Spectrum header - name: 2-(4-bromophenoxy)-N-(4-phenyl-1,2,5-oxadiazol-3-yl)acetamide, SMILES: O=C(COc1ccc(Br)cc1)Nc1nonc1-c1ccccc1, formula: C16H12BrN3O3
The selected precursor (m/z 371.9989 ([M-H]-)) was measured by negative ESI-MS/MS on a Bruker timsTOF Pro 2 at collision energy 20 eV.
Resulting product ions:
ion 371.999: 31 = C16H11BrN3O3-
ion 268.957: 20
ion 252.962: 13
ion 170.945: 100 = C6H4BrO-
ion 78.919: 3 = Br-
